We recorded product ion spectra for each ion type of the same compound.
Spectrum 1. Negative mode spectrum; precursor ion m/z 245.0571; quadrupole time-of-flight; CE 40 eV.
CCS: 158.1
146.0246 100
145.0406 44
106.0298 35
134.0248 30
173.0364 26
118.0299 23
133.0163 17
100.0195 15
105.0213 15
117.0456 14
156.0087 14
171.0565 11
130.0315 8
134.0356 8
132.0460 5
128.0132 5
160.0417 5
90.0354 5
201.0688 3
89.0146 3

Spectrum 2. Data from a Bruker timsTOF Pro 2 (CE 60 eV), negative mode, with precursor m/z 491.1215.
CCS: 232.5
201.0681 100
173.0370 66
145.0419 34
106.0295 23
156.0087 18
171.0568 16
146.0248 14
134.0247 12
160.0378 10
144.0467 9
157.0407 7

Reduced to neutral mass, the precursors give 246.0644 from 245.0571 as [M-H]-; 246.0644 from 491.1215 as [2M-H]-.
{"formula": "C12H10N2O4", "fragments": "from the [2M-H]- precursor, 201.0681 C11H9N2O2-, 173.0370 C9H5N2O2-, 171.0568 C10H7N2O-, 156.0087 C9H2NO2-, 145.0419 C8H5N2O-", "smiles": "O=C(O)c1cc(-c2ccc3c(c2)OCCO3)[nH]n1"}
